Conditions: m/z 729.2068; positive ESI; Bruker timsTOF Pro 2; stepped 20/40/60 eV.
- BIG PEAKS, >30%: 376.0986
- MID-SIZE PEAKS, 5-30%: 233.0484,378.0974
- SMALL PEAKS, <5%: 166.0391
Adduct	[2M+Na]+
Neutral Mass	353.1086
Formula	C20H19NO3S
Precursor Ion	C40H38N2NaO6S2+
Smiles	c1c(OCc2ccc(C(=O)N3CCSCC3)o2)ccc2ccccc12
